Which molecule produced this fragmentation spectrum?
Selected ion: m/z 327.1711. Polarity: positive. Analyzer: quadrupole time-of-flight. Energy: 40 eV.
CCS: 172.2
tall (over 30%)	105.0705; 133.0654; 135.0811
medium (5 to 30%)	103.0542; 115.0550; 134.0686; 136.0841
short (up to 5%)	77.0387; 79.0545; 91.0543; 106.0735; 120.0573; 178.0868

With [M+H]+ as the ion type, we get M = 327.1711 - 1.0073 = 326.1638.
Of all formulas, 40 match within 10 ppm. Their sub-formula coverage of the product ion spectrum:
C16H23FN2O4 -1.1 ppm, 100%
C19H22N2O3 +2.4 ppm, 100%
C13H23N6O2P +5.6 ppm, 100%
C12H19FN8O2 +7.1 ppm, 100%
C16H26N2O3S -7.9 ppm, 100%
Tied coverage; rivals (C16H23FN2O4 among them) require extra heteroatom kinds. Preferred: C19H22N2O3, +2.4 ppm, RDBE 10.
MS2 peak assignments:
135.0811 C9H11O+, loss of C10H12N2O2
133.0654 C9H9O+, loss of C10H14N2O2
115.0550 C9H7+, loss of C10H16N2O3
105.0705 C8H9+, loss of C11H14N2O3
103.0542 C8H7+, loss of C11H16N2O3
91.0543 C7H7+, loss of C12H16N2O3; benzyl/tropylium
79.0545 C6H7+, loss of C13H16N2O3
77.0387 C6H5+, loss of C13H18N2O3; phenyl
The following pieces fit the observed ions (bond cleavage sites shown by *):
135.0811 *CCc1ccccc1OC
133.0654 *C1c2ccccc2CC1O
115.0550 *C1Cc2ccccc2C1*
105.0705 *CCc1ccccc1*
Formula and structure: C19H22N2O3; COc1ccccc1CCNC(=O)NC1c2ccccc2CC1O
